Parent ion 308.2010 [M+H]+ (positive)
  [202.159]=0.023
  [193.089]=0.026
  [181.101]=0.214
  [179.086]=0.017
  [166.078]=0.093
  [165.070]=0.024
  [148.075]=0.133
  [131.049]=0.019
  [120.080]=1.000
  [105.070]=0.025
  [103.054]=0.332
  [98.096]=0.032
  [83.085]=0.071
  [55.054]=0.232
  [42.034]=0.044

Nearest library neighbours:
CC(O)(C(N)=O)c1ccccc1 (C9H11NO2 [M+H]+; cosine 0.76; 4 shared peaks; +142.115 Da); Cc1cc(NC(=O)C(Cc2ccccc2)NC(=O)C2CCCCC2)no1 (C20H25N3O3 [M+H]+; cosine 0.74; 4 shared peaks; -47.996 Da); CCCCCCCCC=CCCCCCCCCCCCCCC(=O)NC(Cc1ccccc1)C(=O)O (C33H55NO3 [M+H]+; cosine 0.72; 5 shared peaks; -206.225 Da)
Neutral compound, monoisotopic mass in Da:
307.1936
Based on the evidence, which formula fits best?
C21H25NO
Fragment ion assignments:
181.101 C14H13+; 148.075 C9H10NO+; 120.080 C8H10N+; 103.054 C8H7+; 55.054 C4H7+
RDBE:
10
In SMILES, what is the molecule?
c1(C(C)(C(=O)NC2CCCCC2)c2ccccc2)ccccc1
Compound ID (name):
N-cyclohexyl-2,2-diphenylpropanamide
MS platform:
Orbitrap ID-X
Collision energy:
NCE 60%
